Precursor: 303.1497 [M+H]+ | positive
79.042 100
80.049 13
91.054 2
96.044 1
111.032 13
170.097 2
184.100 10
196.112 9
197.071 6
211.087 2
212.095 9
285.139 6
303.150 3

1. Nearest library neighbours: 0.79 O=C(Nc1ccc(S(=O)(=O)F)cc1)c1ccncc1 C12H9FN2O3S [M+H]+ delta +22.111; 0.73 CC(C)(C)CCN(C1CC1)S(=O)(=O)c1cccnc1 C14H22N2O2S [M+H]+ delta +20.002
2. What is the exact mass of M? 302.1419
3. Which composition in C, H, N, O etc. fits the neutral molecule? C20H18N2O
4. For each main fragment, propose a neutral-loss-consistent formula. 212.095 C13H12N2O+; 196.112 C14H14N+; 184.100 C12H12N2+; 80.049 C5H6N+; 79.042 C5H5N+
5. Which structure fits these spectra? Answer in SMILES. Cc1ccc(N(Cc2ccccc2)C(=O)c2ccncc2)cc1
6. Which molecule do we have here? N-benzyl-N-(4-methylphenyl)pyridine-4-carboxamide
7. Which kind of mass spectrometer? Orbitrap ID-X
8. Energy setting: NCE 45%
